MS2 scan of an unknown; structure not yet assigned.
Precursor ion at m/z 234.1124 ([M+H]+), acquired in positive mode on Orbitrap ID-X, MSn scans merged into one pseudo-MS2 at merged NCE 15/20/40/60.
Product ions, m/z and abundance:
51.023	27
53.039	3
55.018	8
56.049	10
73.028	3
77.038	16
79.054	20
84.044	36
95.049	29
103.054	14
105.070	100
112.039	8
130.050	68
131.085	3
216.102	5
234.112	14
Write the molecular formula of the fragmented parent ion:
C13H16NO3+
Which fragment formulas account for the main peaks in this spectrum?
130.050 C5H8NO3+; 105.070 C8H9+; 84.044 C4H6NO+
Deduce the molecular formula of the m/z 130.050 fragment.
C5H8NO3+
What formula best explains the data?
C13H15NO3
In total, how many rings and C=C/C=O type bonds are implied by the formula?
7
What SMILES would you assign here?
C(C)(c1ccccc1)N1CC(C(=O)O)CC1=O
